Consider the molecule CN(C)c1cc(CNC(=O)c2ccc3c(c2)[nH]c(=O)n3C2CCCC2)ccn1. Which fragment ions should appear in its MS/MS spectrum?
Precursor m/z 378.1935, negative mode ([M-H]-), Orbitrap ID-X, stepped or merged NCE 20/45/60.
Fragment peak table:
```
[132.0320,15]
[133.0398,77] C7H5N2O-
[173.1075,6] C11H13N2-
[294.0986,9] C15H12N5O2-
[309.1223,7] C16H15N5O2-
[310.1301,84] C16H16N5O2-
[350.1971,4] C20H24N5O-
[378.1925,100] C21H24N5O2-
```
